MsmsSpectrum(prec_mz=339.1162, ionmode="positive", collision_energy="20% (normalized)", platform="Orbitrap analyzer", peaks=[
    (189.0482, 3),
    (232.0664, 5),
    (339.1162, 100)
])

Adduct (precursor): [M+H]+
Best-fit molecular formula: C19H18N2O2S
Major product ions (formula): 232.0664 C12H12N2OS+
In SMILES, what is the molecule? Cc1ccccc1OCC(=O)NCc1cncc(-c2ccsc2)c1
